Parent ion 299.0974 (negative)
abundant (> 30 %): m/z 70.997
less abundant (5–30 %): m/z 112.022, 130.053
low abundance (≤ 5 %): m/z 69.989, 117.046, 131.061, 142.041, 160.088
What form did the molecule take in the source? [M-H]-
Mass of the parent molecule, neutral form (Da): 300.1045
Possible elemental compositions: C15H16N4OS (+0.6 ppm), C8H13FN10S (+5.8 ppm), C11H16N4O6 (-7.7 ppm), C10H22FN2O3PS (-8.7 ppm); 40 CHNOPSFCl formulas within 10 ppm
What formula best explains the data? C15H16N4OS
Fragment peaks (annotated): 142.041 C8H4N3-, 130.053 C8H6N2-, 117.046 C7H5N2-, 112.022 C5H6NS-
Structure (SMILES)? O=C(c1sc(C)nc1C)N(C)Cc1nc2ccccc2[nH]1
Instrument: Bruker timsTOF Pro 2
CE: 60 eV
Collision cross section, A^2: 173.4
